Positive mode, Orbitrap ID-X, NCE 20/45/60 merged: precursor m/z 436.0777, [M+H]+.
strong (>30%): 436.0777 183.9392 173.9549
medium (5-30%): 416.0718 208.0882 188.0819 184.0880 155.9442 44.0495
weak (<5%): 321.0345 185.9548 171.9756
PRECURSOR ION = C18H20BrFN5O2+
FRAGMENTS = 416.0718 C18H19BrN5O2+, 208.0882 C10H11FN3O+, 183.9392 C6H3BrNO+, 155.9442 C5H3BrN+, 44.0495 C2H6N+
FORMULA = C18H19BrFN5O2
RDBE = 11
SMILES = O=c1[nH]c(N2CC3CN(C(=O)c4cncc(Br)c4)CC3C2)nc(CC)c1F
